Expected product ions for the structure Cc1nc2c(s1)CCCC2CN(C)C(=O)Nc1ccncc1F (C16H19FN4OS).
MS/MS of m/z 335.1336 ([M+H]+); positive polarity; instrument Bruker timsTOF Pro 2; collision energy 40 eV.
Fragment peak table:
Dominant: 139.0304 [C6H4FN2O+] / 154.0687 [C8H12NS+] / 166.0687 [C9H12NS+]. Intermediate: 91.0547 / 125.0422 [C7H9S+] / 197.1105 [C10H17N2S+]. Minor: 97.0100 [C5H5S+] / 126.0376 [C6H8NS+].
